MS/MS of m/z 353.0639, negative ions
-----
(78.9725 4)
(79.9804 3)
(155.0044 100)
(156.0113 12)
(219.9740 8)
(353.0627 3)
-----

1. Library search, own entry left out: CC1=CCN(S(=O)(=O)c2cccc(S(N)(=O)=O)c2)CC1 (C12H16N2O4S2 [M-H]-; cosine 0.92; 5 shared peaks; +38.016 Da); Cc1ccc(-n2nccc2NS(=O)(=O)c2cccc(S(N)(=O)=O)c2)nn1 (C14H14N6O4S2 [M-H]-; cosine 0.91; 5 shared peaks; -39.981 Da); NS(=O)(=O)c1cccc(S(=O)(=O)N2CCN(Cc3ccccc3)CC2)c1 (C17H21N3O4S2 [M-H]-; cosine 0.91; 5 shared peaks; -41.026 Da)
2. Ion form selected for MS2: [M-H]-
3. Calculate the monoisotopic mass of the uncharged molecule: 354.0708
4. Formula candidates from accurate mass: C11H15FN2O10 (+0.3 ppm), C15H18N2O4S2 (+1.1 ppm), C23H11FO3 (+5.5 ppm); 138 CHNOPSFCl formulas within 10 ppm
5. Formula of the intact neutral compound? C15H18N2O4S2
6. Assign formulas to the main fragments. 219.9740 C6H6NO4S2-, 155.0044 C6H5NO2S-, 79.9804 H2NO2S-, 78.9725 HNO2S-
7. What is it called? N1-(2-ethyl-6-methylphenyl)benzene-1,3-disulfonamide
8. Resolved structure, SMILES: CCc1cccc(C)c1NS(=O)(=O)c1cccc(S(N)(=O)=O)c1
9. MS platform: Bruker timsTOF Pro 2
10. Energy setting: 40 eV
11. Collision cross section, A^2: 172.8
